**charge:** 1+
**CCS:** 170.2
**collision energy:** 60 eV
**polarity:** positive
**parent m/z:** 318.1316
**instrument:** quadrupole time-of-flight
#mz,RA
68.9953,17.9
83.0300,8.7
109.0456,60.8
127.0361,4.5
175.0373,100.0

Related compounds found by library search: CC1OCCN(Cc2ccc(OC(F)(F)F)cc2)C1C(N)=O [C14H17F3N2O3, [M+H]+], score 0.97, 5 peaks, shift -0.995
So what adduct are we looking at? [M+H]+
Q: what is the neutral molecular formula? C15H18F3NO3
Precursor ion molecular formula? C15H19F3NO3+
Give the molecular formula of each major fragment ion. 175.0373 C8H6F3O+; 68.9953 CF3+
Please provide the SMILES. CN(Cc1ccc(OC(F)(F)F)cc1)C(=O)C1CCOCC1
